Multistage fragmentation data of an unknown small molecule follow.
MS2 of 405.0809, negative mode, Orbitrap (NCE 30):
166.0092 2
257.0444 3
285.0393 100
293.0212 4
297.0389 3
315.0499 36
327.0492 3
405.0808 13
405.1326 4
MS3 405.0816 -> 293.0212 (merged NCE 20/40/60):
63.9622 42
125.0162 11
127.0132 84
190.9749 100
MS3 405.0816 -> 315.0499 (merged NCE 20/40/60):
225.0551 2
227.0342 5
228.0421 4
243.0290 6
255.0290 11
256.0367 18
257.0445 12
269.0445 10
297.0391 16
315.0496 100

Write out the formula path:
C19H17O10- -(C3H6O3)-> C16H11O7-
- Anyone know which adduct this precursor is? [M-H]-
- From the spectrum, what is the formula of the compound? C19H18O10
- NP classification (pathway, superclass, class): Shikimates and Phenylpropanoids > Xanthones
- Structural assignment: O=c1c2cc(O)ccc2oc2c(C3OC(CO)C(O)C(O)C3O)c(O)cc(O)c12
- Compound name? Lancerin
